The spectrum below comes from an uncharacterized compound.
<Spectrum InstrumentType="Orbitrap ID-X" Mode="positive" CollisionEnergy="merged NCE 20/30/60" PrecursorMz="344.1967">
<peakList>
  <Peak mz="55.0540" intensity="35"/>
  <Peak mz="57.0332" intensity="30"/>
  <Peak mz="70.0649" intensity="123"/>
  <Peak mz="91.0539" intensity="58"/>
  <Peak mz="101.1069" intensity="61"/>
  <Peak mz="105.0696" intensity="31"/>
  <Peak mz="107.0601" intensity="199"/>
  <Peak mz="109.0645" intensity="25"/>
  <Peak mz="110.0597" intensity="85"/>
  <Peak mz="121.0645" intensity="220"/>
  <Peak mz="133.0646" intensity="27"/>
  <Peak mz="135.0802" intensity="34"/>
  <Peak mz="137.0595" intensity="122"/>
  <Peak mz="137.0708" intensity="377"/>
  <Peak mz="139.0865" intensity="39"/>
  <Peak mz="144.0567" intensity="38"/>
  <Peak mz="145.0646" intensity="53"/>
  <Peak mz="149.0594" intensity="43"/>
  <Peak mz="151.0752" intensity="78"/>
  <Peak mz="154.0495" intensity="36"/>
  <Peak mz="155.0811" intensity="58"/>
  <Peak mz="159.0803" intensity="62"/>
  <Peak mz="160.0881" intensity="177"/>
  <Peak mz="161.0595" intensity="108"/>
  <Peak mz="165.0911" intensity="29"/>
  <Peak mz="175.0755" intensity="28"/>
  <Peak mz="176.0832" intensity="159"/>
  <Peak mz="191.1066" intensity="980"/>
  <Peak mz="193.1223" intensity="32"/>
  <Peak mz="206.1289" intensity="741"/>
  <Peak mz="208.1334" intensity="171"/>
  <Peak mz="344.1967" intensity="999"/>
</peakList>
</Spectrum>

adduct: [M+H]+
precursor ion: C19H26N3O3+
fragments: 206.1289 C11H16N3O+; 191.1066 C12H15O2+; 137.0708 C7H9N2O+
formula: C19H25N3O3
smiles: COc1ccc(C2CCCN2Cc2n[nH]c3c2COCC3)c(OC)c1
